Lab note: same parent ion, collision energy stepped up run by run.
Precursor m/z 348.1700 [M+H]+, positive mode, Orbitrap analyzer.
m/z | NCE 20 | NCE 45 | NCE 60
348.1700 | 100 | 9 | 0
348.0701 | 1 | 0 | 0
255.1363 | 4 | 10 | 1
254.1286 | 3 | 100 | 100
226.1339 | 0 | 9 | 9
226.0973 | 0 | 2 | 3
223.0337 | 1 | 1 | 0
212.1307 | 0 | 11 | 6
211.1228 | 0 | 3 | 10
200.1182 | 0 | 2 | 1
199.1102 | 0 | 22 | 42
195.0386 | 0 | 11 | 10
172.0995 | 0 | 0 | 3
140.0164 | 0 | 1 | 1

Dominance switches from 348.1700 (C21H22N3O2+) to 254.1286 (C15H16N3O+) across the collision energy range.
1. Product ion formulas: 254.1286 C15H16N3O+; 199.1102 C12H13N3+
2. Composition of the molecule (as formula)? C21H21N3O2
3. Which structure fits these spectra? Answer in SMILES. CC(Oc1ccccc1)C(=O)Nc1cccc(-c2cnc3n2CCC3)c1
